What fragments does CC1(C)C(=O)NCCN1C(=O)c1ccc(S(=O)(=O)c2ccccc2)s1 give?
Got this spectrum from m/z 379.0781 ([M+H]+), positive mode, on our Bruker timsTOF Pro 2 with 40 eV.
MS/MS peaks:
294.0265 <999> <C13H12NO3S2+>
250.9842 <933> <C11H7O3S2+>
125.0065 <292> <C6H5OS+>
97.0117 <40> <C5H5S+>
Ion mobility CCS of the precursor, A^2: 190.9
